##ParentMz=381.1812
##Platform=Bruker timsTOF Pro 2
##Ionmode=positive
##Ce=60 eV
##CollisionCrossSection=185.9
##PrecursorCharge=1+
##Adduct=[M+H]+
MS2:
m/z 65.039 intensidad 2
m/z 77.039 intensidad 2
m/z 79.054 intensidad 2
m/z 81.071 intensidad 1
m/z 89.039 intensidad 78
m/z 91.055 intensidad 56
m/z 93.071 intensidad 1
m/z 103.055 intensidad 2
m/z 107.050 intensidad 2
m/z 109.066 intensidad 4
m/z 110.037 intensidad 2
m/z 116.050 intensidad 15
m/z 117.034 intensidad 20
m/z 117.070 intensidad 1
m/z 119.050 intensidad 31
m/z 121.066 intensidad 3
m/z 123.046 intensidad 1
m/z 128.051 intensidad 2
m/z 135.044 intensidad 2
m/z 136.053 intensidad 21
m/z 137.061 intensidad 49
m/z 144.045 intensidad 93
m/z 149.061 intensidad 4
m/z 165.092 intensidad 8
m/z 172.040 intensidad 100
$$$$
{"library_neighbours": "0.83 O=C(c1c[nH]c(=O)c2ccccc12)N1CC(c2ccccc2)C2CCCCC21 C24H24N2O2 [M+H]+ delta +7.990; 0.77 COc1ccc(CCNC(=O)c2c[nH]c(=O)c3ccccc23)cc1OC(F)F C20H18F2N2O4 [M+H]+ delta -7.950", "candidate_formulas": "C22H24N2O4 (+0.8 ppm), C10H24F4N8OS (+2.5 ppm), C22H27ClF2O (+5.5 ppm), C12H25ClF4N6O (+6.5 ppm); 84 CHNOPSFCl formulas within 10 ppm", "formula": "C22H24N2O4", "rdbe": "12", "smiles": "CCOc1ccc(CCNC(=O)c2c[nH]c(=O)c3ccccc23)cc1OCC"}
